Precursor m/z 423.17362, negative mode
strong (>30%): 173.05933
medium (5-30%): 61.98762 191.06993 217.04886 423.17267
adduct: [M-H]-
candidate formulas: C25H21FN6 (-0.7 ppm), C16H32N4O5S2 (-1.2 ppm), C24H28N2O3S (-2.8 ppm); 77 CHNOPSFCl formulas within 5 ppm
formula: C24H28N2O3S
fragments: 173.05933 C11H9O2-
groups: amide; tertiary amine; benzene ring; thiophene
smiles: Cc1cc(C)c2c(=O)cc(C(=O)NCC(c3cccs3)N3CCCCCC3)oc2c1
instrument: Orbitrap ID-X
collision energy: 20% (normalized)
